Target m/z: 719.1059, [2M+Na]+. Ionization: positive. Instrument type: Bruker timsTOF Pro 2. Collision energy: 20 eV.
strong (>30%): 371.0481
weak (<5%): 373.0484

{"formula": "C16H13FN2O4S"}
